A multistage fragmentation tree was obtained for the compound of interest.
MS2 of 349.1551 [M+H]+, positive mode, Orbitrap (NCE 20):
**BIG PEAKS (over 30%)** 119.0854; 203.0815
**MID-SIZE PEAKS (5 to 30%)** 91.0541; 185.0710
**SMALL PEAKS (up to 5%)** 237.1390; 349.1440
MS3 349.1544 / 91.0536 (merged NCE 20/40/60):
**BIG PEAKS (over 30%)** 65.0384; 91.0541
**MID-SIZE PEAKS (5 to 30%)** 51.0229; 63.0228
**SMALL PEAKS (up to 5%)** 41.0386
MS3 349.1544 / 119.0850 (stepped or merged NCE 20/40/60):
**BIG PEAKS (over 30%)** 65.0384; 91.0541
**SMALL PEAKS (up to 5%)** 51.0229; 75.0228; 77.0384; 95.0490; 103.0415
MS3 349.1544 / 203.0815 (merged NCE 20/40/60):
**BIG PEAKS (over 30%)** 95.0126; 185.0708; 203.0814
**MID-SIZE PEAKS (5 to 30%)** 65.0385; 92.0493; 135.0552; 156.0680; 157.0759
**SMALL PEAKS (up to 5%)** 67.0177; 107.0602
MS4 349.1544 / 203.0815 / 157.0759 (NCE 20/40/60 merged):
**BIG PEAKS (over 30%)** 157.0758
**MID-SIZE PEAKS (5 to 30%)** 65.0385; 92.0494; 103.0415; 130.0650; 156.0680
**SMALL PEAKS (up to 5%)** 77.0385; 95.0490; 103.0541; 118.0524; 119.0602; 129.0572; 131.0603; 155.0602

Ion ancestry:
C21H21N2O3+, minus C14H14N2O3 gives C7H7+
C21H21N2O3+, minus C12H10N2O3 gives C9H11+
C21H21N2O3+, minus C10H10O gives C11H11N2O2+, minus CH2O2 gives C10H9N2+
Formula	C21H20N2O3
Smiles	CCC(C(=O)Nc1ccccc1NC(=O)c1ccco1)c1ccccc1
Name	N-{2-[(2-phenylbutanoyl)amino]phenyl}-2-furamide
